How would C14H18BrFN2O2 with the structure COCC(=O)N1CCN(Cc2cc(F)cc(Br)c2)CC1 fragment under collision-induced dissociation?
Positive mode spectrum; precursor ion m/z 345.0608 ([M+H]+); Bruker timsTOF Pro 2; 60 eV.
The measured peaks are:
108.037  100 C7H5F+
186.956  95 C7H5BrF+
107.029  40 C7H4F+
83.060  6 C4H7N2+
CCS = 174.0
